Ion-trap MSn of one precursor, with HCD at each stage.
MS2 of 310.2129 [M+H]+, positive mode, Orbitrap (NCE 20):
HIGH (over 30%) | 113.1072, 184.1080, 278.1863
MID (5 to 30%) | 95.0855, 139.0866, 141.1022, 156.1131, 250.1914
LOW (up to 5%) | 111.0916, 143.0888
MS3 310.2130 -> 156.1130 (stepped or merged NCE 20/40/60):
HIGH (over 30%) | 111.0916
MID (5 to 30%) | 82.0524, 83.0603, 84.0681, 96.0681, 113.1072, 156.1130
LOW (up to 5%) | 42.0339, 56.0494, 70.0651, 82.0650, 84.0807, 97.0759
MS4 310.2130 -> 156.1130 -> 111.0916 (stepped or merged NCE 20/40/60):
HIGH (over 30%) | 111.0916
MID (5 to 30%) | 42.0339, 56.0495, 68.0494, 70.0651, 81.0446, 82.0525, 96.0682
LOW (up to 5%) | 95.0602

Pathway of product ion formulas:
C16H28N3O3+ -(C9H14O2)-> C7H14N3O+ -(CH3NO)-> C6H11N2+
{"formula": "C16H27N3O3", "smiles": "COC1(CNC(=O)N2CCN(C3CC3)C(=O)C2)CCCCC1"}
